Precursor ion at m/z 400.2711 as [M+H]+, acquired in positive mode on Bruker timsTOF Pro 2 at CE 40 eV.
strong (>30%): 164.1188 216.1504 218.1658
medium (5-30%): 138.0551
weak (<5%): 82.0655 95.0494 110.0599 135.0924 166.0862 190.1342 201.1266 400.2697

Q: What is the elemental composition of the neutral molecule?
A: C22H33N5O2
Q: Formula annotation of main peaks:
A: 218.1658 C13H20N3+, 216.1504 C13H18N3+, 190.1342 C11H16N3+, 164.1188 C9H14N3+, 138.0551 C7H8NO2+
Q: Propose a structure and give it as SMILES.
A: CCN(C(=O)c1oc(CN)cc1C)C1CCN(c2cc(C)nc(C(C)C)n2)CC1
